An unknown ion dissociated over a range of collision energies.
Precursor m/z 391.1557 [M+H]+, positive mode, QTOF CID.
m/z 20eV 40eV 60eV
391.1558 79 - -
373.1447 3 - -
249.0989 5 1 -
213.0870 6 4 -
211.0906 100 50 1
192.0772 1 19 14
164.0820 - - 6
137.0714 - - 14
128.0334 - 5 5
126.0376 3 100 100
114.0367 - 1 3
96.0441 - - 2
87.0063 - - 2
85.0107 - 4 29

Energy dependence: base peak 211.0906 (C10H15N2OS+) at low CE -> 126.0376 (C6H8NS+) at high CE.
1. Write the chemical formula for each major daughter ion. 211.0906 C10H15N2OS+, 192.0772 C9H10N3O2+, 126.0376 C6H8NS+
2. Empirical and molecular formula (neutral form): C17H22N6O3S
3. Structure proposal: Cc1nc(CCNC(=O)CCCn2cnc3c2c(=O)n(C)c(=O)n3C)cs1
